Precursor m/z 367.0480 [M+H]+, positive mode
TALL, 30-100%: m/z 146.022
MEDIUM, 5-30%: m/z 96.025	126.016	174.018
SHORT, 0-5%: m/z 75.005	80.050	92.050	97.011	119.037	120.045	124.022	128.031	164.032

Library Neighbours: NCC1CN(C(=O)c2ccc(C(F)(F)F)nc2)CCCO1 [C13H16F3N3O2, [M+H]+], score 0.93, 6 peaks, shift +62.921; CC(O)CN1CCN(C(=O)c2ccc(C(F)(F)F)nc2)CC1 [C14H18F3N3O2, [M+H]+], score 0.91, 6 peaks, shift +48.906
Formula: C15H9F3N4O2S
Fragments: 146.022 C6H3F3N+
Groups: amide, pyridine, furan, trifluoromethyl
Smiles: O=C(Nc1nnc(C=Cc2ccco2)s1)c1ccc(C(F)(F)F)nc1
Instrument: Bruker timsTOF Pro 2
Collision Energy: 60 eV
Ccs: 185.9
